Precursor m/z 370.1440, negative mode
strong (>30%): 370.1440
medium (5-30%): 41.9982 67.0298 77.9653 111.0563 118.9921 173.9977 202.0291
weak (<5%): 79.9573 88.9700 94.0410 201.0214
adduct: [M-H]-
neutral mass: 371.1515
candidate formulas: C19H22ClN5O (0.0 ppm), C16H25N3O5S (-0.6 ppm), C18H26ClNO5 (+3.6 ppm), C19H24F3NOS (-4.8 ppm); 41 CHNOPSFCl formulas within 5 ppm
formula: C16H25N3O5S
smiles: CC(C)C1CC(CC(=O)NS(=O)(=O)c2cnn3c2OCCC3)CCO1
instrument: Orbitrap ID-X, MSn scans merged into one pseudo-MS2
collision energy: NCE 20/40/45/60 merged
